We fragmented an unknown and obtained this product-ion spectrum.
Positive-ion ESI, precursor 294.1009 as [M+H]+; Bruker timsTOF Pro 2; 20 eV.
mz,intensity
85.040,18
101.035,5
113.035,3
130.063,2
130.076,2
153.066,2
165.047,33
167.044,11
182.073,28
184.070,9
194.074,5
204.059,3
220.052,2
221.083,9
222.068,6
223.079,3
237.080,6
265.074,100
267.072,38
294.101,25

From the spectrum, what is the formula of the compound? C14H16ClN3O2
Structural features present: amide; urea; benzene ring; pyrrolidine; aryl chloride
Canonical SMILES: c1ccc(Cl)cc1C1CCCN1C(=O)C1CNC(=O)N1
Putative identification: 4-[2-(3-chlorophenyl)pyrrolidine-1-carbonyl]imidazolidin-2-one
